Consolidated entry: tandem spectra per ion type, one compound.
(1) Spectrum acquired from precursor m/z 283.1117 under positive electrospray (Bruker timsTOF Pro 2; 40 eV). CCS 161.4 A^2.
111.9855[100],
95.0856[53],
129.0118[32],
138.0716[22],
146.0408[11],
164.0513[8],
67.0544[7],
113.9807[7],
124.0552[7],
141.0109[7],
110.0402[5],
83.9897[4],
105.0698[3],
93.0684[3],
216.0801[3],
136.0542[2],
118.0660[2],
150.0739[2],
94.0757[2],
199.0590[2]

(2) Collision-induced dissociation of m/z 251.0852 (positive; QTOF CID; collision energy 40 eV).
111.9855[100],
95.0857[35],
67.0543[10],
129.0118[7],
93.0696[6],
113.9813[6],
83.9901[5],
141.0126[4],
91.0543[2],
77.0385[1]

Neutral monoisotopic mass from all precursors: 282.1044 from 283.1117 as [M+H]+, 282.1041 from 251.0852 as [M+H-CH3OH]+.
formula: C13H18N2O3S
fragments: from the [M+H-CH3OH]+ precursor, 129.0118 C4H5N2OS+; 111.9855 C4H2NOS+; 95.0857 C7H11+; 93.0696 C7H9+; 67.0543 C5H7+
smiles: C1(CNC(=O)c2cscn2)(C(=O)OC)CCCCC1
name: methyl 1-{[(1,3-thiazol-4-yl)formamido]methyl}cyclohexane-1-carboxylate
